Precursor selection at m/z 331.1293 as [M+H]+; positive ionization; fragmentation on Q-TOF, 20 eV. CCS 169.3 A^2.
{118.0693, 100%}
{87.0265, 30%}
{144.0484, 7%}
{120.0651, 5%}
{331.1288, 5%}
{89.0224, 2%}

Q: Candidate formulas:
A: C18H22N2S2 (-1.3 ppm), C15H20F2N2O2S (+2.0 ppm), C12H27ClN2O2S2 (+5.4 ppm); 62 CHNOPSFCl formulas within 10 ppm
Q: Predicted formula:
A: C15H20F2N2O2S
Q: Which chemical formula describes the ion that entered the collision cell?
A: C15H21F2N2O2S+
Q: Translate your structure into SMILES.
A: CN(C(=O)NCCc1ccccc1OC(F)F)C1CCSC1
